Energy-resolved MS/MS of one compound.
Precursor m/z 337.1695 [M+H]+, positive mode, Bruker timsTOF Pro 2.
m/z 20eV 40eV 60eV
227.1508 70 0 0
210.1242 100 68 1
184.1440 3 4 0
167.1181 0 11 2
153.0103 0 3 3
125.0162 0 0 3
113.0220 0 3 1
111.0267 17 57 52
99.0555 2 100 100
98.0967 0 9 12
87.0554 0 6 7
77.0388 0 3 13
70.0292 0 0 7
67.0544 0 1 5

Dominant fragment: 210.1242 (C10H16N3O2+) at low energy, 99.0555 (C4H7N2O+) at high energy.
Product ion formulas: 227.1508 C10H19N4O2+, 210.1242 C10H16N3O2+, 167.1181 C9H15N2O+, 111.0267 C6H7S+, 99.0555 C4H7N2O+, 98.0967 C6H12N+, 77.0388 C6H5+. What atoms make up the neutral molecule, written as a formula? C16H24N4O2S. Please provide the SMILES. CC(NC(=O)N1CCC(CN2CCNC2=O)CC1)c1ccsc1.
